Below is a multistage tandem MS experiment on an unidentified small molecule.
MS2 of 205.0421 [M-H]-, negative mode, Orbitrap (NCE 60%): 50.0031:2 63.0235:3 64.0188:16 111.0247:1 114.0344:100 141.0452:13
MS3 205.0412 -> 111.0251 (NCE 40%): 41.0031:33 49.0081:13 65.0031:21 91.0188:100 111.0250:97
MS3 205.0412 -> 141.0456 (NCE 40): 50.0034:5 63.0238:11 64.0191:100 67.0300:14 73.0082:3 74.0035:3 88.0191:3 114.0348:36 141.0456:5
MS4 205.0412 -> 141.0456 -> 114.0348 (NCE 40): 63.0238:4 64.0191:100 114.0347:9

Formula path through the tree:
C10H6FN2O2- -(C4H2N2O)-> C6H4FO-
C10H6FN2O2- -(CHFO2)-> C9H5N2- -(CHN)-> C8H4N-
FORMULA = C10H7FN2O2
NAME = 3-fluoro-4-(1H-pyrazol-1-yl)benzoic acid
SMILES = O=C(O)c1ccc(-n2cccn2)c(F)c1
